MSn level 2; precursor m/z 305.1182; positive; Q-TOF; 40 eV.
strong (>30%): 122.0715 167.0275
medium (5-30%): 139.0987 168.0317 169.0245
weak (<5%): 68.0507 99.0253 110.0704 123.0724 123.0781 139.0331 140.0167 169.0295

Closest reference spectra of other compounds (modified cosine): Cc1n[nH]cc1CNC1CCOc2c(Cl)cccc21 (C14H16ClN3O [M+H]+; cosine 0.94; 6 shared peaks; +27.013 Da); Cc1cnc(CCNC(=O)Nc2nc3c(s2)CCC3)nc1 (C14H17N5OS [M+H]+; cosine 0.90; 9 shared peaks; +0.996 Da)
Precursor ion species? [M+H]+
Monoisotopic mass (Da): 304.1106
Possible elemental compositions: C13H16N6OS (+1.0 ppm), C7H19Cl2FN8 (+5.1 ppm), C13H21FN2OS2 (+9.8 ppm); 48 CHNOPSFCl formulas within 10 ppm
State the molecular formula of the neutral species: C13H16N6OS
Inferred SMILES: O=C(NCc1nc(C2CC2)n[nH]1)Nc1nc2c(s1)CCC2
